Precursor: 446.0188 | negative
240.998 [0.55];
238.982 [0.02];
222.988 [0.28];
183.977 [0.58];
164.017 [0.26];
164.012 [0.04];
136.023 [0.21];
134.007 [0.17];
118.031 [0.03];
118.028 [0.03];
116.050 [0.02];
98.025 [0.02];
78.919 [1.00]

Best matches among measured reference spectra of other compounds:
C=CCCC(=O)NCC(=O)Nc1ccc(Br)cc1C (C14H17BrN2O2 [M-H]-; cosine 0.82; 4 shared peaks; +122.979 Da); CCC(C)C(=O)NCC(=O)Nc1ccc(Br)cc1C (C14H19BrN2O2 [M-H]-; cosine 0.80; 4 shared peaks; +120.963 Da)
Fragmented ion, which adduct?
[M-H]-
Elemental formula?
C19H18BrN3O3S
Elemental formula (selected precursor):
C19H17BrN3O3S-
Main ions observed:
240.998 C9H10BrN2O-, 222.988 C9H8BrN2-, 183.977 C7H7BrN-, 164.017 C8H6NOS-, 78.919 Br-
Key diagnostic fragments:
78.919 = bromide
Best-matching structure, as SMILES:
Cc1cc(Br)ccc1NC(=O)CNC(=O)CN1C(=O)CSc2ccccc21
Which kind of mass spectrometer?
Bruker timsTOF Pro 2
Collision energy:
60 eV
Collision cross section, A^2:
193.9
